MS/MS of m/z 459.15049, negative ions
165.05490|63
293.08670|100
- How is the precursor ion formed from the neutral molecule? [M-H]-
- If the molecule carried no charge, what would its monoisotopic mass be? 460.1581
- Molecular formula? C20H28O12
- Note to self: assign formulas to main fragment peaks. 293.08670 C11H17O9-; 165.05490 C9H9O3-
- Predicted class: Organic oxygen compounds / Organooxygen compounds
- Classify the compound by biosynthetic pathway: Polyketides; Phloroglucinols; Acyl phloroglucinols
- Connectivity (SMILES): COc1ccc(C(C)=O)c(OC2OC(COC3OCC(O)(CO)C3O)C(O)C(O)C2O)c1
- Name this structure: Apiopaeonoside
- Which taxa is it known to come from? Paeonia suffruticosa
- Which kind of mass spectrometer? Orbitrap ID-X
- Collision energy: NCE 15
